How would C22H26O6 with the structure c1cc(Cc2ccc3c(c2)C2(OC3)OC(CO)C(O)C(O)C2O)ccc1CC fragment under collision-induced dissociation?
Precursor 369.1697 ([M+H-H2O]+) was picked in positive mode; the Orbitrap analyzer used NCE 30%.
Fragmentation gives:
1) 119.085[100]
2) 237.127[33]
3) 263.142[17]
